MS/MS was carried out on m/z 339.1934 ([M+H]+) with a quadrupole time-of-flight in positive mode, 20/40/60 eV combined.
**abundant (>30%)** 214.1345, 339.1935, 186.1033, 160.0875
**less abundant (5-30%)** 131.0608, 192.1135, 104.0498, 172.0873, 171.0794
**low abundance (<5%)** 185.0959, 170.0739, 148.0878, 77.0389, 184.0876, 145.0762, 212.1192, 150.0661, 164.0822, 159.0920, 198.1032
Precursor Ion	C18H23N6O+
Fragments	214.1345 C13H16N3+, 192.1135 C10H14N3O+, 186.1033 C11H12N3+, 172.0873 C10H10N3+, 160.0875 C9H10N3+, 131.0608 C8H7N2+, 104.0498 C7H6N+
Formula	C18H22N6O
Smiles	C(#N)c1c(NC2CCCN(c3nccn(C)c3=O)C2)cc(C)nc1C
